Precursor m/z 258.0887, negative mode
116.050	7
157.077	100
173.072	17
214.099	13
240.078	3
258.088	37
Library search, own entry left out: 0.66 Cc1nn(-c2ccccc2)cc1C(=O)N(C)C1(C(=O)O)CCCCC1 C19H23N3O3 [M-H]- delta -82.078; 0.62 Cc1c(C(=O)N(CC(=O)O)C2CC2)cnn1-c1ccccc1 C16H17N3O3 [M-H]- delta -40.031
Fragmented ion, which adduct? [M-H]-
What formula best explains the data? C13H13N3O3
Inferred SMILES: Cc1nn(-c2ccccc2)cc1C(=O)NCC(=O)O
Which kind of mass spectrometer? Bruker timsTOF Pro 2
CE: 20 eV
Collision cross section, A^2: 169.5
